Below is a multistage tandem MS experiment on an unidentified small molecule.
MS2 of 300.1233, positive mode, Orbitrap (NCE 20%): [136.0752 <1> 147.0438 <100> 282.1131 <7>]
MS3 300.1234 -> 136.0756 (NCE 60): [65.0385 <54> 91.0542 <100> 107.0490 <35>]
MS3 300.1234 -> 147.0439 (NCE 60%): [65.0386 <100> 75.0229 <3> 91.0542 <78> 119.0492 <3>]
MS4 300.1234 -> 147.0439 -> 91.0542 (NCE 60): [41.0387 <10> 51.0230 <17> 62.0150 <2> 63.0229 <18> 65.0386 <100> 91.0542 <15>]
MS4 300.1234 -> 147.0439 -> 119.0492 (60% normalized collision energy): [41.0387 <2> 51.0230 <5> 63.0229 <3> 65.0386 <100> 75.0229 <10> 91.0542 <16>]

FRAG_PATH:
C17H18NO4+ -(C9H8O3)-> C8H10NO+
C17H18NO4+ -(C8H11NO2)-> C9H7O2+ -(C2O2)-> C7H7+
C17H18NO4+ -(C8H11NO2)-> C9H7O2+ -(CO)-> C8H7O+
By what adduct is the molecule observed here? [M+H]+. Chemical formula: C17H17NO4. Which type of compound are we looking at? Hydroxycinnamic acids and derivatives. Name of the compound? N-trans-p-Coumaroyloctopamine. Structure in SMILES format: O=C(C=Cc1ccc(O)cc1)NCC(O)c1ccc(O)cc1.
